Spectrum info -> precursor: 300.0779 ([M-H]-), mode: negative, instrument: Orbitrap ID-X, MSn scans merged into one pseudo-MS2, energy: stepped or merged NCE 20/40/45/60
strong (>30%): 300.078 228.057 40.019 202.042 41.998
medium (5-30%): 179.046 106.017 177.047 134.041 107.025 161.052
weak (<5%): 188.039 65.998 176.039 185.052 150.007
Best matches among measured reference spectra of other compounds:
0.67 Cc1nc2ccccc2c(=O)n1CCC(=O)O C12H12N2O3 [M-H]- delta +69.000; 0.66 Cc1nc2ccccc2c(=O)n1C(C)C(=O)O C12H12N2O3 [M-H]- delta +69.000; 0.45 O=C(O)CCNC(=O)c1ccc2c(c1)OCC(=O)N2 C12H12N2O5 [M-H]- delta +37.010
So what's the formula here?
C15H12FN3O3
Which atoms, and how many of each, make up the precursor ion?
C15H11FN3O3-
What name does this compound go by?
ethyl 6-(4-fluorophenyl)-8-oxo-7H,8H-imidazo[1,2-a]pyrazine-2-carboxylate
SMILES:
c1cc(-c2cn3cc(C(=O)OCC)nc3c(=O)[nH]2)ccc1F
